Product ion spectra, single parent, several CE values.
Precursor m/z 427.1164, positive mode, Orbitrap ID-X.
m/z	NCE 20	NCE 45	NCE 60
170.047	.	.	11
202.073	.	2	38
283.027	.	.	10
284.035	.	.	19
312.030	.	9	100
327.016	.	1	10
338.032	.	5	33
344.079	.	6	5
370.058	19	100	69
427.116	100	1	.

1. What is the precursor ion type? [M+H]+
2. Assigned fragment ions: 370.058 C18H13ClN3O4+; 338.032 C17H9ClN3O3+; 283.027 C15H8ClN2O2+
3. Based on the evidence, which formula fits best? C21H19ClN4O4
4. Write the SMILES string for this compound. C1CC1NC(=O)Nc1ccc(Oc2ccnc3cc(OC)c(C(N)=O)cc23)cc1Cl
5. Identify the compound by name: Lenvatinib
